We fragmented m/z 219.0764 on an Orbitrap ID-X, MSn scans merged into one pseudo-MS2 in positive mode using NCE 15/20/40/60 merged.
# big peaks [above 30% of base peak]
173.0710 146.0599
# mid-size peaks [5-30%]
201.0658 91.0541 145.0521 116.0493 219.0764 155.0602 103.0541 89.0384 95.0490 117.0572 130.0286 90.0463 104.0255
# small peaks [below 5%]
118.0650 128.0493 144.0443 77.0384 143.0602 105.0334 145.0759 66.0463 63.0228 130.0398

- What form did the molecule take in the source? [M+H]+
- Neutral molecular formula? C11H10N2O3
- What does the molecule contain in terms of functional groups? carboxylic acid, benzene ring
- Report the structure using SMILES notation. Cc1nn(CC(=O)O)c(=O)c2ccccc12
